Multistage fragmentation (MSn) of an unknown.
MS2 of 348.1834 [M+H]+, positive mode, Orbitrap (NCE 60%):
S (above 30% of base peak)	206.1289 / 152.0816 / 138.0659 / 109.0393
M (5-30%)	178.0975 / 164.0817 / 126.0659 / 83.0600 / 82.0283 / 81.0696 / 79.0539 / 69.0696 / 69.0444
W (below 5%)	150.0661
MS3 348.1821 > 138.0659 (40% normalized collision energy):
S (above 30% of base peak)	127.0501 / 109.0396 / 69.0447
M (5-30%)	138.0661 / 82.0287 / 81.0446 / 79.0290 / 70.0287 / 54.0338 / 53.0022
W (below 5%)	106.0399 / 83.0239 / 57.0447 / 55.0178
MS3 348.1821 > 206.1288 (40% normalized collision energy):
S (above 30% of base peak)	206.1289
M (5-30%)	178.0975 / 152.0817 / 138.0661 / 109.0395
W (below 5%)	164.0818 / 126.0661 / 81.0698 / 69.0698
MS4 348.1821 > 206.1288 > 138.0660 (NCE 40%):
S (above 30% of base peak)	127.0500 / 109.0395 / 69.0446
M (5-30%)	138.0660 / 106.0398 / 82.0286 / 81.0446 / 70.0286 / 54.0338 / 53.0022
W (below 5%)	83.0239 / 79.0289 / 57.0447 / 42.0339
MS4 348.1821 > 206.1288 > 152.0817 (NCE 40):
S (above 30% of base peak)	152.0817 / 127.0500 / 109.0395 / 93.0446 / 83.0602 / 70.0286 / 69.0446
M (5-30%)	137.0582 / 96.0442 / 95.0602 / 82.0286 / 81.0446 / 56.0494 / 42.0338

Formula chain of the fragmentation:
C17H23FN5O2+ -(C11H15FN2O)-> C6H8N3O+
C17H23FN5O2+ -(C6H7FN2O)-> C11H16N3O+ -(C5H8)-> C6H8N3O+
C17H23FN5O2+ -(C6H7FN2O)-> C11H16N3O+ -(C4H6)-> C7H10N3O+
Question: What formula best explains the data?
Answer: C17H22FN5O2
Question: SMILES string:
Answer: CCc1ncnc(OCC2CCN(c3nccc(OC)n3)CC2)c1F
